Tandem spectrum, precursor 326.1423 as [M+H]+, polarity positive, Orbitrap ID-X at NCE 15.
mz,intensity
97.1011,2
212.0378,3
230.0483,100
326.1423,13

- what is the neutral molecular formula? C16H23NO4S
- Note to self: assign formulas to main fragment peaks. 230.0483 C9H12NO4S+
- Which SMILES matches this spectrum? CC1CCC(N(C)C(=O)CS(=O)(=O)c2ccc(O)cc2)CC1
